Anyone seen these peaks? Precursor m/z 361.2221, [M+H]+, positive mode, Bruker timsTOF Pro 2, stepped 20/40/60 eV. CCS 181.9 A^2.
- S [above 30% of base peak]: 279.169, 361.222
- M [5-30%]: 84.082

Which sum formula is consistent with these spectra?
C17H27F3N4O
Connectivity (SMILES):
c1(C)nccn1CC1CCCN1C(=O)NC(CC(C)(C)C)C(F)(F)F
Library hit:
2-[(2-methyl-1H-imidazol-1-yl)methyl]-N-(1,1,1-trifluoro-4,4-dimethylpentan-2-yl)pyrrolidine-1-carboxamide
